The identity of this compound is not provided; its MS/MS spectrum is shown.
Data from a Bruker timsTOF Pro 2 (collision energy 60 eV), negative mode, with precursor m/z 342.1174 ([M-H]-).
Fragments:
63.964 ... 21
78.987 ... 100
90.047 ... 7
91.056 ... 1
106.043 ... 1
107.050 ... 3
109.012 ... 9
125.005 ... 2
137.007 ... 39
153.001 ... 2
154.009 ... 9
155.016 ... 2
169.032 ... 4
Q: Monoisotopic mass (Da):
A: 343.1242
Q: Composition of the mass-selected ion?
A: C19H20NO3S-
Q: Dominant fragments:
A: 137.007 C7H5OS-; 78.987 CH3O2S-; 63.964 O2S-
Q: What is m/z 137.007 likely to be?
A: C7H5OS-
Q: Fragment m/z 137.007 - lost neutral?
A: C12H15NO2
Q: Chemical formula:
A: C19H21NO3S
Q: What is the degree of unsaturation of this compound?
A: 10
Q: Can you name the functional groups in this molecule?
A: amide, benzene ring
Q: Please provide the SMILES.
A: Cc1ccccc1S(=O)(=O)CC(=O)NC(c1ccccc1)C1CC1
